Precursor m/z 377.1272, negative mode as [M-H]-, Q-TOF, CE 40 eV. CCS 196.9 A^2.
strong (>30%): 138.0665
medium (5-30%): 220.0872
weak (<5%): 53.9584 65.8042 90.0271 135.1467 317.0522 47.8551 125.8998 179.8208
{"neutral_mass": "378.1362", "candidate_formulas": "C16H24ClFN2O5 (-3.4 ppm), C20H19ClN6 (-4.0 ppm), C17H22N4O4S (-4.5 ppm), C17H19F5N2O2 (-5.8 ppm), C10H24F2N6O3S2 (+6.7 ppm); 126 CHNOPSFCl formulas within 10 ppm", "formula": "C17H22N4O4S", "fragments": "138.0665 C6H8N3O-", "smiles": "O=C(CN1CCN(S(=O)(=O)Cc2noc3ccccc23)CC1)NC1CC1"}
